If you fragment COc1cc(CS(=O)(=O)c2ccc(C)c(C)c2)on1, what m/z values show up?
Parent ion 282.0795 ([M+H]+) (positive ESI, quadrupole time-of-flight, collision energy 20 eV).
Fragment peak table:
98.0243	4	C4H4NO2+
112.0401	26	C5H6NO2+
113.0476	92	C5H7NO2+
119.0868	5
128.0350	19
137.0431	3	C8H9S+
149.0970	3
153.0377	31	C8H9OS+
158.0977	5
165.0390	4	C9H9OS+
218.1179	4
264.0698	4	C13H14NO3S+
282.0803	100	C13H16NO4S+
Collision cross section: 166.8
